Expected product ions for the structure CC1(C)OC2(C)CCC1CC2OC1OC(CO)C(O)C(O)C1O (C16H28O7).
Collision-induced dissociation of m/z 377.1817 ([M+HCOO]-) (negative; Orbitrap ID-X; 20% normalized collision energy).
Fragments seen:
44.9978 999 CHO2-
293.0652 56
331.1743 58 C16H27O7-
377.1798 116
